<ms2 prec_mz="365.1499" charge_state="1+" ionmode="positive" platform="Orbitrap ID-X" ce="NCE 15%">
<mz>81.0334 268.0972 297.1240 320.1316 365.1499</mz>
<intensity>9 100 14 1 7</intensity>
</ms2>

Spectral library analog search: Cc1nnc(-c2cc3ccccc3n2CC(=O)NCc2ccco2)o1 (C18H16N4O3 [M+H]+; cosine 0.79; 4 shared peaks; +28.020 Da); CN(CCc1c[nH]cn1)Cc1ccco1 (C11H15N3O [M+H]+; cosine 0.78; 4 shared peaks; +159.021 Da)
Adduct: [M+H]+
Which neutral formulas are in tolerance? C21H26ClFS (-0.4 ppm), C21H20N2O4 (+0.9 ppm), C14H20N8O2S (-1.0 ppm), C10H23ClF2N6O4 (-3.1 ppm); 47 CHNOPSFCl formulas within 5 ppm
Based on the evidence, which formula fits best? C21H20N2O4
Assigned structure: c1ccc(C(=O)NCc2ccco2)cc1NC(=O)Cc1ccc(OC)cc1
